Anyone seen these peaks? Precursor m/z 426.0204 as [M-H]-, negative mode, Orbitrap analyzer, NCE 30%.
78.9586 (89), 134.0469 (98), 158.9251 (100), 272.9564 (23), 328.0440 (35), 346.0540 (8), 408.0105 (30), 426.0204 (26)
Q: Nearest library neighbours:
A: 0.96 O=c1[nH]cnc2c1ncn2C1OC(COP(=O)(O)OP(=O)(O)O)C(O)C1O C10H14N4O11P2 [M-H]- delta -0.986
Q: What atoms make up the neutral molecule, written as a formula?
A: C10H15N5O10P2
Q: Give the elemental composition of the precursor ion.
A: C10H14N5O10P2-
Q: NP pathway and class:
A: Carbohydrates; Nucleosides; Purine nucleos(t)ides
Q: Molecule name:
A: Adenosine 5'-diphosphate
Q: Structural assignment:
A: c1nc(N)c2ncn(C3OC(COP(=O)(O)OP(=O)(O)O)C(O)C3O)c2n1
